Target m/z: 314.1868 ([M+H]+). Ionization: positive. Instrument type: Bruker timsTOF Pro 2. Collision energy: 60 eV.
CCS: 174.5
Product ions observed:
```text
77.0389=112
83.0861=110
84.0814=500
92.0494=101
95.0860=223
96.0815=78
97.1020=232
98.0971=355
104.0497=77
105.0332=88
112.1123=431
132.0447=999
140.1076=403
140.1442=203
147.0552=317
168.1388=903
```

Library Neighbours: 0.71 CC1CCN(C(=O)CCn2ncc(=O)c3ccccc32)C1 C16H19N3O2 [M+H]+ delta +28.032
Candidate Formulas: C10H25ClFN7O (+0.7 ppm), C18H23N3O2 (+1.6 ppm), C16H28NO3P (-3.7 ppm), C15H27N3O2S (-9.2 ppm), C13H21F2N7 (-10.0 ppm); 26 CHNOPSFCl formulas within 10 ppm
Formula: C18H23N3O2
Precursor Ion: C18H24N3O2+
Fragments: 168.1388 C10H18NO+, 112.1123 C7H14N+, 84.0814 C5H10N+
Diagnostic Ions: 77.0389 = phenyl
Groups: amide, benzene ring
Smiles: CC1CCCN(C(=O)CCn2ncc(=O)c3ccccc32)CC1
